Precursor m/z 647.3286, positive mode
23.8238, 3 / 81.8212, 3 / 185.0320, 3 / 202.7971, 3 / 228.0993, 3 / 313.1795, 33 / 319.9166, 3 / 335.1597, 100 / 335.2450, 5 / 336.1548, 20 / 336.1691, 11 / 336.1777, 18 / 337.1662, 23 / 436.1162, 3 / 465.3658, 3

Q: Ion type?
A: [2M+Na]+
Q: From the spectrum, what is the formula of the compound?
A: C16H20N6O
Q: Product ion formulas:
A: 335.1597 C16H20N6NaO+
Q: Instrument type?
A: Bruker timsTOF Pro 2
Q: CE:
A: 20 eV
Q: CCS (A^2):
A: 239.4
